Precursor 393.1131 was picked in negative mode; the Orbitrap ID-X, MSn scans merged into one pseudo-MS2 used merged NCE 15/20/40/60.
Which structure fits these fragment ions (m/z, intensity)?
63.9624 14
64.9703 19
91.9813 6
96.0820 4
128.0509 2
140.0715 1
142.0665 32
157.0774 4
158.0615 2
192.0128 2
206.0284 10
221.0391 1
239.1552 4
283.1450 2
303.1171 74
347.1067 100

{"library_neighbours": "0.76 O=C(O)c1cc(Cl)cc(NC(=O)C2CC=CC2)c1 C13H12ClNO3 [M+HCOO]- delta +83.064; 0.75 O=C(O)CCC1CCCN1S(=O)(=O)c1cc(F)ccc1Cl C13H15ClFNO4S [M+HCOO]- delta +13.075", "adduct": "[M+HCOO]-", "candidate_formulas": "C17H20N2O4S (+1.5 ppm), C20H19F3S (-3.0 ppm), C14H24ClF3O2S (+3.3 ppm), C20H16F4O (+3.4 ppm), C18H13FN6O (+4.0 ppm); 46 CHNOPSFCl formulas within 5 ppm", "formula": "C17H20N2O4S", "smiles": "CCC1C(C(=O)O)CCN1S(=O)(=O)c1c(C)ccc2cccnc12", "name": "2-ethyl-1-[(7-methylquinolin-8-yl)sulfonyl]pyrrolidine-3-carboxylic acid"}
